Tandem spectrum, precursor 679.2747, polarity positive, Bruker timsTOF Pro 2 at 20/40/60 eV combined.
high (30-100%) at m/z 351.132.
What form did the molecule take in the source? [2M+Na]+
Identify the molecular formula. C18H20N2O4
Parent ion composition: C36H40N4NaO8+
Q: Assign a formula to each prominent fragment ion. 351.132 C18H20N2NaO4+
